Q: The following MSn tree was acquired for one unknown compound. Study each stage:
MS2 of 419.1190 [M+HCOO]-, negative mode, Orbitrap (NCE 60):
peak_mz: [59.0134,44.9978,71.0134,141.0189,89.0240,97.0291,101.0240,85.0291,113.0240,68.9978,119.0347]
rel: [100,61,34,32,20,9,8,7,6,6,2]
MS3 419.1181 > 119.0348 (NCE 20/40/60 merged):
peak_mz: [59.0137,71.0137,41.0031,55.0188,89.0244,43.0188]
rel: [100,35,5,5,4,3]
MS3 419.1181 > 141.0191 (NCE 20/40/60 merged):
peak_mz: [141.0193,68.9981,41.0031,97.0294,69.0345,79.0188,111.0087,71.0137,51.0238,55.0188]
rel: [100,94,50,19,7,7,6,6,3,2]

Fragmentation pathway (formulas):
C17H23O12- -(C13H16O8)-> C4H7O4-
C17H23O12- -(C11H18O8)-> C6H5O4-
FORMULA: C16H22O10
CLASS: Carbohydrates and carbohydrate conjugates
SMILES: C=CC1C(OC2OC(CO)C(O)C(O)C2O)OC=C2C(=O)OCCC21O
NAME: Swertiamarin
MAIN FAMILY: Gentianaceae
